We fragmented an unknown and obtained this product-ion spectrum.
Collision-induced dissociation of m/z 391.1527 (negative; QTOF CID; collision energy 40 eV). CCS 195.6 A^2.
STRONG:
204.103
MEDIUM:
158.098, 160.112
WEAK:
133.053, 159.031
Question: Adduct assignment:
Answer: [M-H]-
Question: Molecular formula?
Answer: C20H20N6O3
Question: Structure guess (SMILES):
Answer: O=C(O)c1ccccc1C1CCN(C(=O)Nc2cccnc2-n2cncn2)CC1
